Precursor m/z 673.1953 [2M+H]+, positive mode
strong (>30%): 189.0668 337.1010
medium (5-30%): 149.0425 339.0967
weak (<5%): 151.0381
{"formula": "C19H16N2O2S", "fragments": "189.0668 C10H9N2O2+, 149.0425 C9H9S+", "groups": "amide; thioether; benzene ring; pyridine", "name": "N-(3,4-dihydro-2H-1-benzothiopyran-4-yl)-1-oxo-1,2-dihydroisoquinoline-3-carboxamide", "smiles": "c1ccc2cc(C(=O)NC3CCSc4ccccc43)[nH]c(=O)c2c1", "instrument": "Bruker timsTOF Pro 2", "collision_energy": "20 eV", "ccs": "273.7"}
